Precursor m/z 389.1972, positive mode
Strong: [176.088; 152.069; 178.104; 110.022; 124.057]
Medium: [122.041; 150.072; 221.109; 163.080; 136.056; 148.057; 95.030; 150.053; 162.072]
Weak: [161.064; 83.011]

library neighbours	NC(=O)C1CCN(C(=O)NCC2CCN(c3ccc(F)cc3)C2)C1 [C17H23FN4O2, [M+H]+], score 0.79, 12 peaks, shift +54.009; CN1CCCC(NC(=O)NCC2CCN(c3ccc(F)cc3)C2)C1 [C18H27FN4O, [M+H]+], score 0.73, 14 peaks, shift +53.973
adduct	[M+H]+
neutral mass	388.1886
formula	C18H24F4N4O
smiles	O=C(NCC1CCN(c2ccc(F)cc2)C1)NC1CCN(CC(F)(F)F)C1
instrument	Bruker timsTOF Pro 2
collision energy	60 eV
ccs	184.6
